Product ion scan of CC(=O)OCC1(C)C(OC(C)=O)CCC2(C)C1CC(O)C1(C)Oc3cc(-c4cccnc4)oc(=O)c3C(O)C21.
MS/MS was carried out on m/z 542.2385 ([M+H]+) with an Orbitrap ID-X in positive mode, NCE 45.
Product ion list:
|| Mass || rel_int || ion ||
|| 81.0696 || 4 || C6H9+ ||
|| 106.0285 || 21 ||  ||
|| 107.0853 || 4 || C8H11+ ||
|| 119.0853 || 4 || C9H11+ ||
|| 122.0599 || 17 ||  ||
|| 133.1009 || 4 || C10H13+ ||
|| 148.0392 || 100 ||  ||
|| 160.0392 || 5 || C9H6NO2+ ||
|| 161.0961 || 9 || C11H13O+ ||
|| 185.1330 || 4 ||  ||
|| 190.0502 || 7 || C10H8NO3+ ||
|| 202.0501 || 68 || C11H8NO3+ ||
|| 202.1354 || 6 || C14H18O+ ||
|| 203.1434 || 9 || C14H19O+ ||
|| 215.1432 || 4 || C15H19O+ ||
|| 239.1435 || 7 ||  ||
|| 242.0813 || 4 || C14H12NO3+ ||
|| 265.1226 || 14 ||  ||
|| 283.1336 || 11 ||  ||
|| 318.1134 || 5 || C20H16NO3+ ||
